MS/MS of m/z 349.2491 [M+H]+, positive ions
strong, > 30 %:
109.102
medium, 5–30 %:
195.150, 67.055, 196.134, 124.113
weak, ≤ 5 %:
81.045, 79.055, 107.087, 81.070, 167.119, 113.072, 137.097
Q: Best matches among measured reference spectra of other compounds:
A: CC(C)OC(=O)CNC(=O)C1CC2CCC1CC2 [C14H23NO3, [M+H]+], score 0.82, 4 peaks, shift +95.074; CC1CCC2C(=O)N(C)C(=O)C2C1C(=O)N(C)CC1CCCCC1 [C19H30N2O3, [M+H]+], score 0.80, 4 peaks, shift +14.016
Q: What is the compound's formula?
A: C20H32N2O3
Q: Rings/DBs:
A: 6
Q: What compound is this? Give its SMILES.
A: COCC(=O)N1CC2(CCC2)CC1CNC(=O)C12CCCC1CCC2
Q: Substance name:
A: N-{[6-(2-methoxyacetyl)-6-azaspiro[3.4]octan-7-yl]methyl}-octahydropentalene-3a-carboxamide
Q: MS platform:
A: Bruker timsTOF Pro 2
Q: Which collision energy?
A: 40 eV
Q: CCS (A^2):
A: 190.7
